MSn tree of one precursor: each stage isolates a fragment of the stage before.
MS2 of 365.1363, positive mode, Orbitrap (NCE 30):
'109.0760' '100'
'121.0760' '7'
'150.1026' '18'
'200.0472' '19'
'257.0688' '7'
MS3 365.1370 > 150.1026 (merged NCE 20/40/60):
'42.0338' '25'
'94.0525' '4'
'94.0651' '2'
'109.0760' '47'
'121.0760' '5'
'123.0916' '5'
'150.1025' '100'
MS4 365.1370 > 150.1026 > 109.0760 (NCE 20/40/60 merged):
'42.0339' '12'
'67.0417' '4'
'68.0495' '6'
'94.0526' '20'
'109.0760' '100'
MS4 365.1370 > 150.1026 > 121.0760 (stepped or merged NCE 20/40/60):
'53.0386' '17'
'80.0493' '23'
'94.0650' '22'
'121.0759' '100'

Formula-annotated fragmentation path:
C17H22ClN4O3+ -(C9H10ClNO3)-> C8H12N3+ -(C2H3N)-> C6H9N2+
C17H22ClN4O3+ -(C9H10ClNO3)-> C8H12N3+ -(CH3N)-> C7H9N2+
How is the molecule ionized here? [M+H]+. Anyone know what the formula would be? C17H21ClN4O3. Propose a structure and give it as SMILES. COc1cc(OC)c(NC(=O)CN2CCc3c(ncn3C)C2)cc1Cl.
